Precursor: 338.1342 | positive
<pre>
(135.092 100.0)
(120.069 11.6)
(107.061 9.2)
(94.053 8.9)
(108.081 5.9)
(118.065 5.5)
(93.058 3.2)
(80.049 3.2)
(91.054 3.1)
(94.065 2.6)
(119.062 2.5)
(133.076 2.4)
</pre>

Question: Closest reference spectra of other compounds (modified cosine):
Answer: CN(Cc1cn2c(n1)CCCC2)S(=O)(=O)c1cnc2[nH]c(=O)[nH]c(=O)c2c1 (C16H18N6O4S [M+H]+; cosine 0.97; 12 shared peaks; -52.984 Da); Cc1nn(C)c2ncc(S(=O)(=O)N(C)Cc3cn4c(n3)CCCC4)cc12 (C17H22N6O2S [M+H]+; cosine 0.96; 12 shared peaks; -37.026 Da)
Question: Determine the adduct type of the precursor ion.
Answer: [M+H]+
Question: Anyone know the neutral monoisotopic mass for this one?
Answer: 337.1260
Question: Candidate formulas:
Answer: C12H23ClF3NO4 (+0.5 ppm), C16H20FN3O2S (+2.7 ppm), C8H19ClF3N7O2 (+8.4 ppm); 59 CHNOPSFCl formulas within 10 ppm
Question: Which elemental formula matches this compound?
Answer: C16H20FN3O2S
Question: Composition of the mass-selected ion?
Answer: C16H21FN3O2S+
Question: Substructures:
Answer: sulfonamide; benzene ring; imidazole; aryl fluoride
Question: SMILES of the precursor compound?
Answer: Cc1c(F)cccc1S(=O)(=O)N(C)Cc1cn2c(n1)CCCC2
Question: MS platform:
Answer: Bruker timsTOF Pro 2
Question: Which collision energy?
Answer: 60 eV
Question: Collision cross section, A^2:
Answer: 177.2
